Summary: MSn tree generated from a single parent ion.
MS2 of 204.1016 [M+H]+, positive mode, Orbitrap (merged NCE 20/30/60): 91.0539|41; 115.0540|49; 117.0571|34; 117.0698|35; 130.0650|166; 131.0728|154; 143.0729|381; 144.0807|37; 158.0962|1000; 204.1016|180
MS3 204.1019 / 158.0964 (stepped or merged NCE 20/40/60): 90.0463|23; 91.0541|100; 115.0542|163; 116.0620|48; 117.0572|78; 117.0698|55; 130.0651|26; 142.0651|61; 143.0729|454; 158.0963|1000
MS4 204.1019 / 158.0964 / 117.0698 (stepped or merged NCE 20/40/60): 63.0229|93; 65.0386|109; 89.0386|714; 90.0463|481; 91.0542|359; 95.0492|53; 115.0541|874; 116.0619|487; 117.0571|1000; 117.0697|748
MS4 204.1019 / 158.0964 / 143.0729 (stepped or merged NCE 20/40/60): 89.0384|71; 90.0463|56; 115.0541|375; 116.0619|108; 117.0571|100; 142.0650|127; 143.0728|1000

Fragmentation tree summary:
C12H14NO2+, minus CH2O2 gives C11H12N+, minus C2H3N gives C9H9+
C12H14NO2+, minus CH2O2 gives C11H12N+, minus CH3 gives C10H9N+
FORMULA	C12H13NO2
SMILES	CC(C(=O)O)c1cn(C)c2ccccc12
